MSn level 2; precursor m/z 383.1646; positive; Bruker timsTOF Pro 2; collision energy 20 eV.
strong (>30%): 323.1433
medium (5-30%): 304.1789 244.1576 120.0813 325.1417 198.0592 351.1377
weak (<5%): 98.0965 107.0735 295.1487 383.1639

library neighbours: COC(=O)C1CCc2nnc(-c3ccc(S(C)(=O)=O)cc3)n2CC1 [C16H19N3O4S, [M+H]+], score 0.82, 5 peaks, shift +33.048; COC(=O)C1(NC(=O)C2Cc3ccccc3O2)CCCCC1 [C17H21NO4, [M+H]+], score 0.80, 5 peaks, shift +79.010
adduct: [M+H]+
candidate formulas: C21H25F3OS (-1.3 ppm), C14H22F4N6S (+2.7 ppm), C18H26N2O5S (+2.8 ppm), C19H27O6P (+7.3 ppm), C15H25ClF6N2 (-9.7 ppm); 101 CHNOPSFCl formulas within 10 ppm
formula: C18H26N2O5S
precursor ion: C18H27N2O5S+
fragments: 351.1377 C17H23N2O4S+; 323.1433 C16H23N2O3S+; 304.1789 C17H24N2O3+; 198.0592 C9H12NO2S+; 120.0813 C8H10N+; 98.0965 C6H12N+
smiles: COC(=O)C1(NC(=O)CN(c2ccccc2C)S(C)(=O)=O)CCCCC1
